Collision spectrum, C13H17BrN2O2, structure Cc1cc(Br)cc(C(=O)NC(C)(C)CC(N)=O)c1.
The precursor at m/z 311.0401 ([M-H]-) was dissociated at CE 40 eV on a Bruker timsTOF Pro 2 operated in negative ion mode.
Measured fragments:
ms2 <- data.frame(mz = c(78.9189, 252.0000, 211.9709),
  relInt = c(100, 13, 6))
CCS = 167.2
